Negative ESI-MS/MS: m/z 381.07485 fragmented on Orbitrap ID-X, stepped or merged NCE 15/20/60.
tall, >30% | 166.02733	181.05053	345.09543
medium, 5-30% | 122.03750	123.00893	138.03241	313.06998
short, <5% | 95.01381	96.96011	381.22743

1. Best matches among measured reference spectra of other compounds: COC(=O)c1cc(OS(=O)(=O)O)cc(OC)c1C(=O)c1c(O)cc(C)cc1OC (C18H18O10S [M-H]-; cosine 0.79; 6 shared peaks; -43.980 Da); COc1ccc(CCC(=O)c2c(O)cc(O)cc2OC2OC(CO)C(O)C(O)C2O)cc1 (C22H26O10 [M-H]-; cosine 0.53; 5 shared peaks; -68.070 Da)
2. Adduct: [M+Cl]-
3. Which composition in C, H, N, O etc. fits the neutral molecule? C18H18O7
4. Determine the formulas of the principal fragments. 181.05053 C9H9O4-; 166.02733 C8H6O4-; 138.03241 C7H6O3-; 122.03750 C7H6O2-
5. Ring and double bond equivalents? 10
6. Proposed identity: Monomethylsulochrin
7. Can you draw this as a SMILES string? COC(=O)c1cc(O)cc(OC)c1C(=O)c1c(O)cc(C)cc1OC
